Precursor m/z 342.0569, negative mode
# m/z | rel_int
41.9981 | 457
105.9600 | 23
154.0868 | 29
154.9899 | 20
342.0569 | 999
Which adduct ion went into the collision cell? [M-H]-
Possible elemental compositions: C14H18NO5PS (-0.4 ppm), C15H18ClNO4S (-1.0 ppm), C12H16ClF2NO6 (+2.2 ppm); 52 CHNOPSFCl formulas within 5 ppm
Composition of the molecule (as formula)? C15H18ClNO4S
Structure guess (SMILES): CC1(C(=O)NS(=O)(=O)Cc2cccc(Cl)c2)CC2CCC1O2
MS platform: Orbitrap ID-X
Which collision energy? stepped or merged NCE 20/45/60
